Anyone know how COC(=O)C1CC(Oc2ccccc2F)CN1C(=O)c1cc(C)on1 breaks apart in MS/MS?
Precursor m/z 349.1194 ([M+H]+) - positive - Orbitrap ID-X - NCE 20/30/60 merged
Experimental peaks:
strong (>30%): 110.0234 [C5H4NO2+] 289.0983 [C15H14FN2O3+]
medium (5-30%): 43.0177 [C2H3O+] 68.0127 [C3H2NO+] 68.0491 [C4H6N+] 127.0501 [C5H7N2O2+] 163.0553 [C10H8FO+] 180.0818 [C10H11FNO+]
weak (<5%): 349.1185 [C17H18FN2O5+]
